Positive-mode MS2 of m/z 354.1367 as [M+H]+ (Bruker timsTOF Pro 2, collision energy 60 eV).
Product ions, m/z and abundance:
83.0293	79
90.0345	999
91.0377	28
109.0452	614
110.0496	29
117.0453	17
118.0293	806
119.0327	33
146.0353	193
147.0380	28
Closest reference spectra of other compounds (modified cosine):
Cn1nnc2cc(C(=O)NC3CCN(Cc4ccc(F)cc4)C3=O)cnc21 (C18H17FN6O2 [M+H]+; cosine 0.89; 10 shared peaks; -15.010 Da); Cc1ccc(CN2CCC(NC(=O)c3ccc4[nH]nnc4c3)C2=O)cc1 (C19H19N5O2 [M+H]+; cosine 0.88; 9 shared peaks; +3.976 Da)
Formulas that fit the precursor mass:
C11H21F5N3O2P (+0.8 ppm), C18H16FN5O2 (+1.8 ppm), C13H25ClN3O4P (+6.5 ppm), C10H23F3N3O5P (-9.4 ppm); 71 CHNOPSFCl formulas within 10 ppm
So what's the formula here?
C18H16FN5O2
Product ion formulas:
146.0353 C7H4N3O+; 109.0452 C7H6F+
Can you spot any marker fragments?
109.0452 = fluorobenzyl
Can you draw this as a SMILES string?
O=C(NC1CCN(Cc2ccc(F)cc2)C1=O)c1ccc2[nH]nnc2c1
